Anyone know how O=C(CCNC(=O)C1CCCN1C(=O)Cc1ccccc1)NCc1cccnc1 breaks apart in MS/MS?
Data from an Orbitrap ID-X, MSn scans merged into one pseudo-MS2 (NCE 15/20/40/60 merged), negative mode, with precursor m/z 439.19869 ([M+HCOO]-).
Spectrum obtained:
mz | norm. int.
---: | ---:
275.15102 | 100
393.19303 | 62
113.07177 | 25
161.07152 | 22
106.06605 | 12
149.07165 | 12
41.99827 | 8
44.99779 | 7
78.03489 | 2
214.08732 | 2
